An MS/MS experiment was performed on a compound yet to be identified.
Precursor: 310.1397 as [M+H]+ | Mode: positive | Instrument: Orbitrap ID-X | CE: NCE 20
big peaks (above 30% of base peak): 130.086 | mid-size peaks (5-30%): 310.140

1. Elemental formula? C14H19N3O5
2. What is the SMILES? O=C(CCN1CC(O)CC1CO)Nc1ccccc1[N+](=O)[O-]
